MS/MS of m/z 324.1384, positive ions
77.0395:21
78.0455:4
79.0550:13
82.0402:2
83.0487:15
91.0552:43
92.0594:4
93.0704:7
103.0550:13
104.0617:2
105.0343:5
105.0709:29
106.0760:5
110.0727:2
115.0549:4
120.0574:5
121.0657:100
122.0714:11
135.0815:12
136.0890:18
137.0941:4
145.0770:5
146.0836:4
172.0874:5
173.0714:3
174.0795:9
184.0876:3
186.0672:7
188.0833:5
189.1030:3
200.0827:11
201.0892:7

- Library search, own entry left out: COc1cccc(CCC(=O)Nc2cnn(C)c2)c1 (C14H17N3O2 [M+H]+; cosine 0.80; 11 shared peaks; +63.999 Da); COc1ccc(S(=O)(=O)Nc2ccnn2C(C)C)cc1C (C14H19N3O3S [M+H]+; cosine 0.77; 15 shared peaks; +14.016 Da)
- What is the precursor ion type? [M+H]+
- Exact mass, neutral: 323.1304
- Formulas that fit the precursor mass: C23H17NO (+0.3 ppm), C15H18F5NO (+0.8 ppm), C9H20F3N3O6 (+2.2 ppm), C15H21N3O3S (+2.4 ppm); 42 CHNOPSFCl formulas within 10 ppm
- Composition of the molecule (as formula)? C15H21N3O3S
- Write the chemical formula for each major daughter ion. 135.0815 C9H11O+; 121.0657 C8H9O+; 115.0549 C9H7+; 105.0709 C8H9+; 103.0550 C8H7+; 93.0704 C7H9+; 91.0552 C7H7+; 77.0395 C6H5+
- Substructure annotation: methoxy; sulfonamide; benzene ring; pyrazole
- Deduced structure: COc1ccc(S(=O)(=O)Nc2ccnn2C(C)C)c(C)c1C
- Name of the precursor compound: 4-methoxy-2,3-dimethyl-N-[1-(propan-2-yl)-1H-pyrazol-5-yl]benzene-1-sulfonamide
- MS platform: Bruker timsTOF Pro 2
- Collision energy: 60 eV
- Collision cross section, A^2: 176.1
